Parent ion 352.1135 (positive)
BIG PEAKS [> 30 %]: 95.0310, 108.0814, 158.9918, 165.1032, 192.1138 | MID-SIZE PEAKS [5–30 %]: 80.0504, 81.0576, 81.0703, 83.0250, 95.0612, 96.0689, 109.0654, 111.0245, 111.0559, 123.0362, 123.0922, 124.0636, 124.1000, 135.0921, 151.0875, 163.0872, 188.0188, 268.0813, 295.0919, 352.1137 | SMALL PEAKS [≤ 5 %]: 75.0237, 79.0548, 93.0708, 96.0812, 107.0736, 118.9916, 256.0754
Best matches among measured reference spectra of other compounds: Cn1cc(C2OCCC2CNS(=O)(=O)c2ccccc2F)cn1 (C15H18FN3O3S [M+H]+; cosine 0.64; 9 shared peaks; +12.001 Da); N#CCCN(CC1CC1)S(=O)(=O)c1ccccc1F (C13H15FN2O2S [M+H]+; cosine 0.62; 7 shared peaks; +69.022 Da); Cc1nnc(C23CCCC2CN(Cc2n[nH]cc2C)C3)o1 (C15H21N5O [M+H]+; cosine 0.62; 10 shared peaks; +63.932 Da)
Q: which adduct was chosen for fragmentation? [M+H]+
Candidate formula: C16H18FN3O3S
Please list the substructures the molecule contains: sulfonamide; benzene ring; pyrrolidine; aryl fluoride
Elucidated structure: Cc1noc(C23CCCC2CN(S(=O)(=O)c2ccccc2F)C3)n1
Compound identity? 5-[(3aR,6aR)-2-(2-fluorobenzenesulfonyl)-octahydrocyclopenta[c]pyrrol-3a-yl]-3-methyl-1,2,4-oxadiazole
Instrument: Bruker timsTOF Pro 2
Which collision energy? 40 eV
Collision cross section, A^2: 171.6
